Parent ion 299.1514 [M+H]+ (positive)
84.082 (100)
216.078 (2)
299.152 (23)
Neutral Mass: 298.1430
Formula: C16H18N4O2
Smiles: O=C(Nc1ccc(Oc2cnccn2)cc1)C1CCCCN1
Instrument: Bruker timsTOF Pro 2
Collision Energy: 20 eV
Ccs: 182.9
